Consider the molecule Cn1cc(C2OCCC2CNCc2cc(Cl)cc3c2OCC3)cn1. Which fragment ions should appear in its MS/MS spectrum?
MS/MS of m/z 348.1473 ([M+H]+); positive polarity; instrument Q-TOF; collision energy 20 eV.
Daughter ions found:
strong (>30%): 153.1030 [C8H13N2O+] 167.0266 [C9H8ClO+] 196.0530 [C10H11ClNO+]
weak (<5%): 348.1472 [C18H23ClN3O2+]
